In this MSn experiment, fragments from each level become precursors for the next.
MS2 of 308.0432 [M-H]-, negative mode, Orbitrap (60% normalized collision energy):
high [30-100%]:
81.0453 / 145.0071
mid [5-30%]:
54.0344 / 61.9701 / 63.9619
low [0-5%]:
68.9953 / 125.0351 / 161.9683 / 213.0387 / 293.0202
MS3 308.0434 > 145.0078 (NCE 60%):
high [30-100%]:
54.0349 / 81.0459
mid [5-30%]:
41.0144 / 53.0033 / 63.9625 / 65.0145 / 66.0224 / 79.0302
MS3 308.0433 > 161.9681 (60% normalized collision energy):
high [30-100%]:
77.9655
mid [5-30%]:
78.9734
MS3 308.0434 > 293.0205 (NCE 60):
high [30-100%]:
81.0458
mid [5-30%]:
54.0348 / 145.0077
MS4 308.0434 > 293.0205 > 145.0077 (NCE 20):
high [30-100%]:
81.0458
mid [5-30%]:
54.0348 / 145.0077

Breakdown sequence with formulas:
C9H9F3N5O2S- -(C5H4F3N3)-> C4H5N2O2S-
C9H9F3N5O2S- -(CH3)-> C8H6F3N5O2S- -(C4HF3N3)-> C4H5N2O2S-
FORMULA	C9H10F3N5O2S
NAME	1-methyl-N-[1-methyl-3-(trifluoromethyl)-1H-pyrazol-4-yl]-1H-pyrazole-4-sulfonamide
SMILES	N(c1cn(C)nc1C(F)(F)F)S(=O)(=O)c1cnn(C)c1
